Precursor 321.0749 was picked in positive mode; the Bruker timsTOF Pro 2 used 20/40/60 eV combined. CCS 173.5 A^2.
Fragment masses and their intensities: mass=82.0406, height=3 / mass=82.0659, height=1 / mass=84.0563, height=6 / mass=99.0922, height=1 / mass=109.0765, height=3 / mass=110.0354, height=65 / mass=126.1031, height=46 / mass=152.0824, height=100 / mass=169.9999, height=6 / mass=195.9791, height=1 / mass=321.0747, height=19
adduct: [M+H]+
formula: C10H11F3N6OS
groups: urea, pyrazole, trifluoromethyl
smiles: CCCn1cc(NC(=O)Nc2nnc(C(F)(F)F)s2)cn1
